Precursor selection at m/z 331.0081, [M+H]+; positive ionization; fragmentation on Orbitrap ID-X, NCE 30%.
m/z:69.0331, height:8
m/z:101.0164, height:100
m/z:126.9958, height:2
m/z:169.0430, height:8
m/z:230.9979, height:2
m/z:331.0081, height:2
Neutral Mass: 329.9997
Formula: C13H12Cl2N2O2S
Precursor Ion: C13H13Cl2N2O2S+
Fragments: 169.0430 C7H9N2OS+; 101.0164 C3H5N2S+; 69.0331 C4H5O+
Smiles: O=C(CCCOc1ccc(Cl)cc1Cl)Nc1nccs1
Name: 4-(2,4-dichlorophenoxy)-N-(1,3-thiazol-2-yl)butanamide
